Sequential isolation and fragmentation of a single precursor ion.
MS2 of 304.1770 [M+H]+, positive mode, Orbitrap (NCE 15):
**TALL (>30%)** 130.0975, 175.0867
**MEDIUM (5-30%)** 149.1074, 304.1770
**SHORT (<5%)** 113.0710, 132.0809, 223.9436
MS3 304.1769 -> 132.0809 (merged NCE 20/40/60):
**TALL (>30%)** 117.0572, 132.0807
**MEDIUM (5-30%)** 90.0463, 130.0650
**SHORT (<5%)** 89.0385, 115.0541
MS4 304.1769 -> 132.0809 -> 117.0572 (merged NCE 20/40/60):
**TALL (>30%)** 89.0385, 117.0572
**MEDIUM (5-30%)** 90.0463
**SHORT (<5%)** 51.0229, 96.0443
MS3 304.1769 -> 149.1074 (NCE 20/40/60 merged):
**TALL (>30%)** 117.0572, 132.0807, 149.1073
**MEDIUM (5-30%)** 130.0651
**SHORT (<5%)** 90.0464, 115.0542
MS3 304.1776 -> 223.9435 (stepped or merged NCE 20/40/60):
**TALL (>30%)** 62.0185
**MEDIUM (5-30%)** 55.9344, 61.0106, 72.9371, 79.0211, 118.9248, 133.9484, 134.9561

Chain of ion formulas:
C15H22N5O2+ -(C6H12N4O2)-> C9H10N+ -(CH3)-> C8H7N+
C15H22N5O2+ -(C6H9N3O2)-> C9H13N2+
- Molecular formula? C15H21N5O2
- Give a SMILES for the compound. O=C(NCCN1CCNC1=O)NC1CCCc2cccnc21
